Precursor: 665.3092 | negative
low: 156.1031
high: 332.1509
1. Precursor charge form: [2M-H]-
2. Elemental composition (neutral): C18H23NO5
3. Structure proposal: C1CCC(CCC(=O)O)N(C(=O)Cc2ccc3c(c2)OCCO3)C1
4. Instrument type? Bruker timsTOF Pro 2
5. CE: 20 eV
6. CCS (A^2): 250.6
